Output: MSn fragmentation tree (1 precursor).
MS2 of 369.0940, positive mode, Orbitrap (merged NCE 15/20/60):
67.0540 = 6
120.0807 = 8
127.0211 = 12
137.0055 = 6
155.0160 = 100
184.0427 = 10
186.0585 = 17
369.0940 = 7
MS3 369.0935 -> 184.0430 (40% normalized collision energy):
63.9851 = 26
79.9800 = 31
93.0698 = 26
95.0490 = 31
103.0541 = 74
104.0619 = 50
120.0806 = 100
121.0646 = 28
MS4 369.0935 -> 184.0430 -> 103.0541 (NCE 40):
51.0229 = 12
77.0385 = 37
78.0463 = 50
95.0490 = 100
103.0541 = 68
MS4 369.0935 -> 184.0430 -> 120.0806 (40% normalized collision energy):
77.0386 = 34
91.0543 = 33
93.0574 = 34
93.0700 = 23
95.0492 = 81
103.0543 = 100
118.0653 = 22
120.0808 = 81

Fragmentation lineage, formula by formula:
C16H21N2O4S2+ -(C8H11NO2S)-> C8H10NO2S+ -(H3NO2S)-> C8H7+
{"adduct": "[M+H]+", "formula": "C16H20N2O4S2", "smiles": "Cc1sc(C(=O)O)cc1CN(C)C(C)c1ccc(S(N)(=O)=O)cc1"}
